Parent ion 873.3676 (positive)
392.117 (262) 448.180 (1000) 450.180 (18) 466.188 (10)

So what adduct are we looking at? [2M+Na]+. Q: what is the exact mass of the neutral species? 425.1885. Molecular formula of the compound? C22H27N5O2S. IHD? 12. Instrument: Bruker timsTOF Pro 2. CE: 60 eV. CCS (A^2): 294.3.
